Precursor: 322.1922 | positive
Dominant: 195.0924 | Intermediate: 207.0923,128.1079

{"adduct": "[M+H]+", "neutral_mass": "321.1841", "formula": "C20H23N3O", "precursor_ion": "C20H24N3O+", "smiles": "CN(Cc1c(-c2ccccc2)nc2ccccn12)CC1(CO)CC1", "instrument": "Bruker timsTOF Pro 2", "collision_energy": "40 eV", "ccs": "177.7"}
